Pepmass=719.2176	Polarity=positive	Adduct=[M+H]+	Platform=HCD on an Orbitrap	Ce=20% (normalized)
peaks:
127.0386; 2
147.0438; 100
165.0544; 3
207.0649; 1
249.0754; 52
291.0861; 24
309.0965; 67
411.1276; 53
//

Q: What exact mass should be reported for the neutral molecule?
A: 718.2109
Q: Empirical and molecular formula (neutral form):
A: C34H38O17
Q: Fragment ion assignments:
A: 411.1276 C19H23O10+, 309.0965 C15H17O7+, 291.0861 C15H15O6+, 249.0754 C13H13O5+, 147.0438 C9H7O2+
Q: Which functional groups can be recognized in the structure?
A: ester, phenol, alcohol, methoxy, glycoside, benzene ring
Q: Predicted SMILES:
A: COc1cc(-c2c(C)cc(OC3OC(CO)C(O)C(O)C3O)cc2OC2OC(CO)C(O)C(O)C2OC(=O)C=Cc2ccc(O)cc2)oc(=O)c1
Q: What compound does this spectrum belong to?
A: Aloenin B
